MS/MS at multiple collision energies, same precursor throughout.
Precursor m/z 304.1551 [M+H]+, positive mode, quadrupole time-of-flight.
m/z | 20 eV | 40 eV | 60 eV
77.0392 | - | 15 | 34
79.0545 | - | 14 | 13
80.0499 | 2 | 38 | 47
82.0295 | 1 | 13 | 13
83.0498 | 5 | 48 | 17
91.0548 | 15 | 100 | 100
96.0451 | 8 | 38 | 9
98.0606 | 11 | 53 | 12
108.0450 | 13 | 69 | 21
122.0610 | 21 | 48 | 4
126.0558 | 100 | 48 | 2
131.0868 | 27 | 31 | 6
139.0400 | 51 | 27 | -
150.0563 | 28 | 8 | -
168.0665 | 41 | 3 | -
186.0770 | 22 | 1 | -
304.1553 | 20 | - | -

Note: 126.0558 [C6H8NO2+] is the top peak at low CE, replaced by 91.0548 [C7H7+] once the energy is high.
formula	C17H21NO4
smiles	CC1CN(C(=O)C2=CC(O)C(O)C(O)C2)C1c1ccccc1
